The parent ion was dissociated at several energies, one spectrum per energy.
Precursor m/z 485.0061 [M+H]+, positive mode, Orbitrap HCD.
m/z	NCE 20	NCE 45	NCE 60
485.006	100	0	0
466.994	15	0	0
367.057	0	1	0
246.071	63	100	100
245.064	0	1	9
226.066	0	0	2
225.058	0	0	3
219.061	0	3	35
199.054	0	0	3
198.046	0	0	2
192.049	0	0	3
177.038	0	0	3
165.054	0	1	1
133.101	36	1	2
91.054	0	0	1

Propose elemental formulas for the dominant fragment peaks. 466.994 C19H11Cl2F2N4O2S+. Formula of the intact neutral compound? C19H12Cl2F2N4O3S. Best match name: GCN2-IN-6. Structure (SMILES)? Nc1ncc(C#Cc2c(F)ccc(NS(=O)(=O)c3cc(Cl)cc(CO)c3Cl)c2F)cn1.
